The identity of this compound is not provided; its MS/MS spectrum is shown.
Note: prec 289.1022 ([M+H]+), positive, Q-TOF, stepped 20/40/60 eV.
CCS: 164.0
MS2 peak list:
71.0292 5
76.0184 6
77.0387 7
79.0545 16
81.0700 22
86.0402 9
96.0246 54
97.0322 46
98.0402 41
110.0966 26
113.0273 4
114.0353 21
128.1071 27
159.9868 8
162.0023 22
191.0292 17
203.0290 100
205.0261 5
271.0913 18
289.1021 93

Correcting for [M+H]+, the parent compound comes out at 289.1022 - 1.0073 = 288.0949 Da.
Entry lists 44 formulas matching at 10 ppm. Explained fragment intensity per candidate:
C10H11F3N6O +1.0 ppm, 86%
C12H17FN2O3S +1.8 ppm, 99%
C13H10F2N6 +4.9 ppm, 71%
Under C12H17FN2O3S, m/z 159.9868 reads as C5H3FNO2S+; under C10H11F3N6O it has no valid formula.
Most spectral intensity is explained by C12H17FN2O3S; it sits at +1.8 ppm with RDBE 5.
Observed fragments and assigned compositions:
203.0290 C7H8FN2O2S+, loss of C5H10O
162.0023 C5H5FNO2S+, loss of C7H13NO
128.1071 C7H14NO+, loss of C5H4FNO2S
110.0966 C7H12N+, loss of C5H6FNO3S
98.0402 C5H5FN+, loss of C7H13NO3S
96.0246 C5H3FN+, loss of C7H15NO3S
81.0700 C6H9+, loss of C6H9FN2O3S
Each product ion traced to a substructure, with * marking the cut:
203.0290 *CN(C)S(=O)(=O)c1cncc(F)c1
162.0023 *S(=O)(=O)c1cncc(F)c1
128.1071 *N(C)CC1(O)CCCC1
110.0966 *N(C)CC1(*)CCCC1
Which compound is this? 5-fluoro-N-[(1-hydroxycyclopentyl)methyl]-N-methylpyridine-3-sulfonamide, C12H17FN2O3S, SMILES CN(CC1(O)CCCC1)S(=O)(=O)c1cncc(F)c1.
